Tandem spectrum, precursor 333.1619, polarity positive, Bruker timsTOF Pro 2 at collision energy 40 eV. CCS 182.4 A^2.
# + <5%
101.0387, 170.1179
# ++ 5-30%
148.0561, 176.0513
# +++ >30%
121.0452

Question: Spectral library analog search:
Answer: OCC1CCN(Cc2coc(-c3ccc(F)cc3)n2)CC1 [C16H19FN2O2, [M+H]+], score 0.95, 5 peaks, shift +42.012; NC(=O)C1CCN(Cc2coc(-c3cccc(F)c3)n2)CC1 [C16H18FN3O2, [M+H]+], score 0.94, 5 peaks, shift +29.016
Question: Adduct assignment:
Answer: [M+H]+
Question: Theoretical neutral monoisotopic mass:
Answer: 332.1536
Question: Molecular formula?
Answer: C18H21FN2O3
Question: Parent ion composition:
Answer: C18H22FN2O3+
Question: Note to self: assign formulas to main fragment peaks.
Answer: 176.0513 C10H7FNO+, 170.1179 C9H16NO2+, 148.0561 C9H7FN+
Question: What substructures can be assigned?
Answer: ester; tertiary amine; benzene ring; piperidine; aryl fluoride
Question: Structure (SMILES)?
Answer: CCOC(=O)C1CCN(Cc2coc(-c3ccc(F)cc3)n2)CC1
Question: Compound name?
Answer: ethyl 1-{[2-(4-fluorophenyl)-1,3-oxazol-4-yl]methyl}piperidine-4-carboxylate
